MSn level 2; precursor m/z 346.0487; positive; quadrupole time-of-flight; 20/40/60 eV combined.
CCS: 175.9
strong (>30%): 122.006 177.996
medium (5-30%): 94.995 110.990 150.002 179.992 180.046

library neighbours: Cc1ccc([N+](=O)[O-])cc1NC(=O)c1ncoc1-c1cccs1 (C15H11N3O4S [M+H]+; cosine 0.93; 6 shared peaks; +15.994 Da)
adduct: [M+H]+
candidate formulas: C13H13F2N3O2S2 (-0.9 ppm), C15H11N3O5S (-1.5 ppm), C11H12F4NO5P (+7.3 ppm); 108 CHNOPSFCl formulas within 10 ppm
formula: C15H11N3O5S
groups: amide, methoxy, nitro, benzene ring, thiophene
smiles: COc1ccc([N+](=O)[O-])cc1NC(=O)c1ncoc1-c1cccs1
name: N-(2-methoxy-5-nitrophenyl)-5-(thiophen-2-yl)-1,3-oxazole-4-carboxamide
